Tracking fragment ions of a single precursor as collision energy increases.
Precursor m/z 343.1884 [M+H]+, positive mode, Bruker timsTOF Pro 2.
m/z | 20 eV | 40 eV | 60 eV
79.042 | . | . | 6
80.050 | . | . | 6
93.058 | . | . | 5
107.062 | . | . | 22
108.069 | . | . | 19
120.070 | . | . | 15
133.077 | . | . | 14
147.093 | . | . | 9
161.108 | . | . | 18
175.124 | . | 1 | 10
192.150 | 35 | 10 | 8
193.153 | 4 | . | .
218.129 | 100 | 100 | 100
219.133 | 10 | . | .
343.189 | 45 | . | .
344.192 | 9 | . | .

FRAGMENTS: 218.129 C12H16N3O+, 192.150 C11H18N3+, 161.108 C10H13N2+, 133.077 C8H9N2+, 120.070 C7H8N2+, 108.069 C6H8N2+, 107.062 C6H7N2+
FORMULA: C17H22N6O2
SMILES: COc1cc(NC(=O)NCC2CCN(c3ccncc3)CC2)ncn1
